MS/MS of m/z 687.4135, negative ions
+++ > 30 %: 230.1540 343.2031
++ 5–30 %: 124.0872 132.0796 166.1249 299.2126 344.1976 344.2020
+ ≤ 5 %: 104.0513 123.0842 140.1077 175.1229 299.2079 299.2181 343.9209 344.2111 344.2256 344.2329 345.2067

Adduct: [2M-H]-
Formula: C20H28N2O3
Fragments: 343.2031 C20H27N2O3-; 299.2126 C19H27N2O-; 166.1249 C10H16NO-
Groups: carboxylic acid; amide; tertiary amine; benzene ring; piperazine
Smiles: O=C(O)c1ccc(CN2CCN(C(=O)CC3CCCCC3)CC2)cc1
Instrument: Bruker timsTOF Pro 2
Collision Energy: 60 eV
Ccs: 272.6
